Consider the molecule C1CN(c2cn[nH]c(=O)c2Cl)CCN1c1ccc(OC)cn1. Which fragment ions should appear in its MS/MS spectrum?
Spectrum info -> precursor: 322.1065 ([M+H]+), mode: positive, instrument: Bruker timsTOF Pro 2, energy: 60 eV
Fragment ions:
80.0497 35 C5H6N+
93.0212 27
93.0448 22 C5H5N2+
106.0527 46 C6H6N2+
107.0601 24 C6H7N2+
108.0447 100 C6H6NO+
108.0685 76 C6H8N2+
119.0605 24 C7H7N2+
133.0759 25 C8H9N2+
134.0474 19
134.0841 84 C8H10N2+
135.0559 19 C7H7N2O+
136.0613 90
149.0711 39 C8H9N2O+
151.0870 38 C8H11N2O+
162.0781 49
Ion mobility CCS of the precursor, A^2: 177.1
